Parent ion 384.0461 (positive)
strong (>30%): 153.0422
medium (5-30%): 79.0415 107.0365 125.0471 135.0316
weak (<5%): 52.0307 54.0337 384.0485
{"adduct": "[M+H]+", "formula": "C15H8F7NO3", "fragments": "153.0422 C7H7NO3+; 135.0316 C7H5NO2+; 125.0471 C6H7NO2+; 107.0365 C6H5NO+; 79.0415 C5H5N+", "smiles": "O=C(O)c1cc(NCc2c(F)c(F)c(C(F)(F)F)c(F)c2F)ccc1O", "name": "Nelonemdaz", "instrument": "Orbitrap ID-X", "collision_energy": "NCE 15/20/60 merged"}
